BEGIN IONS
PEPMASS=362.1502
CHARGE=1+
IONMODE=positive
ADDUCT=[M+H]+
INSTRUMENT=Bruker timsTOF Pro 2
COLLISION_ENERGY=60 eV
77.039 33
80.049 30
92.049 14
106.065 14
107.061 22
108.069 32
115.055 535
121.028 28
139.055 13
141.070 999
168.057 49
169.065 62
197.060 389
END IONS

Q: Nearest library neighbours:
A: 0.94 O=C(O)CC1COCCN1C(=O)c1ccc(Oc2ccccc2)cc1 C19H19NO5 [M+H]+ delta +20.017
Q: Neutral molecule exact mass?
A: 361.1426
Q: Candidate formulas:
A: C21H19N3O3 (+0.8 ppm), C15H30Cl2FNOS (+5.6 ppm), C9H25FN7O3PS (-8.9 ppm); 80 CHNOPSFCl formulas within 10 ppm
Q: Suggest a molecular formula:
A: C21H19N3O3
Q: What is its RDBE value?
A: 14
Q: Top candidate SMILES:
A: O=C(CNC(=O)c1ccc(Oc2ccccc2)cc1)NCc1ccncc1
Q: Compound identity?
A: 2-[(4-phenoxyphenyl)formamido]-N-[(pyridin-4-yl)methyl]acetamide
